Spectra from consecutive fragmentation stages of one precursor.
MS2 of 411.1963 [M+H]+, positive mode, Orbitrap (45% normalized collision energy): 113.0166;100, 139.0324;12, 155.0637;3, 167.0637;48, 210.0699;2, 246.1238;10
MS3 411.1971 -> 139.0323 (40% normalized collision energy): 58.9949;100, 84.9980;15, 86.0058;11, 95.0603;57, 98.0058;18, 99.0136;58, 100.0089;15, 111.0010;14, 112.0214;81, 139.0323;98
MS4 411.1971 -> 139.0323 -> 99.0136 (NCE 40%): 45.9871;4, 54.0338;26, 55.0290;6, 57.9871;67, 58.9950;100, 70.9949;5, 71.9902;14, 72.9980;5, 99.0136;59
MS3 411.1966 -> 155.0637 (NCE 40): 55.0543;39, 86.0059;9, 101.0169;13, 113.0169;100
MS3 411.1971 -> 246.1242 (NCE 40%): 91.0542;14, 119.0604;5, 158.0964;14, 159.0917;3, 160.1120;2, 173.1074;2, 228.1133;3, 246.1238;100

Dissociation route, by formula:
C21H27N6OS+ -(C15H20N4O)-> C6H7N2S+ -(C2H2N)-> C4H5NS+
C21H27N6OS+ -(C14H16N4O)-> C7H11N2S+
Question: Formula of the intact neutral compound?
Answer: C21H26N6OS
Question: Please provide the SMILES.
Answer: c1(C(C)C)ccccc1-n1nc(C(=O)NC2CCN(c3nccs3)CC2)nc1C
